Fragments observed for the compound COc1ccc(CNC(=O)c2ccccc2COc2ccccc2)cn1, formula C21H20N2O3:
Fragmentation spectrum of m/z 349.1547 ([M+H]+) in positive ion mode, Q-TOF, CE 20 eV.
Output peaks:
110.0607 -- 4 <C6H8NO+>, 122.0604 -- 100 <C7H8NO+>, 137.0717 -- 3 <C7H9N2O+>, 211.0762 -- 24 <C14H11O2+>, 226.0871 -- 10 <C14H12NO2+>, 255.1137 -- 34 <C15H15N2O2+>, 349.1553 -- 59 <C21H21N2O3+>
